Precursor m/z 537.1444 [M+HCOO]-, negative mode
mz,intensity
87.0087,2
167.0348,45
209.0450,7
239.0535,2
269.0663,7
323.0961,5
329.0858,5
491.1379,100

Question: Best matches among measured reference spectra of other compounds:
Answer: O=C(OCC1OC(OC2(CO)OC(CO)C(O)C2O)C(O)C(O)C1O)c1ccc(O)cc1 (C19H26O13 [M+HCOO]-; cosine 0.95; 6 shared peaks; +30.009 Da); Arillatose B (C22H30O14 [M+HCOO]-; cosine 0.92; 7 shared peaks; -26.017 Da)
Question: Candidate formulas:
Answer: C28H21ClN6O (-0.7 ppm), C21H29FO10S (-0.7 ppm), C14H29FN6O8S2 (-2.1 ppm), C20H28O14 (-3.5 ppm); 211 CHNOPSFCl formulas within 5 ppm
Question: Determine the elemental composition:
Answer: C20H28O14
Question: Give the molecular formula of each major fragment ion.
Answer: 491.1379 C20H27O14-, 269.0663 C12H13O7-, 167.0348 C8H7O4-
Question: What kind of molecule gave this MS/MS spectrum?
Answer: Tannins / Hydrolyzable tannins
Question: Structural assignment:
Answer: COc1cc(C(=O)OCC2OC(OC3(CO)OC(CO)C(O)C3O)C(O)C(O)C2O)ccc1O
Question: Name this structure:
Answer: 6-O-Vanilloylsucrose
Question: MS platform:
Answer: Orbitrap ID-X
Question: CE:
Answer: 20% (normalized)
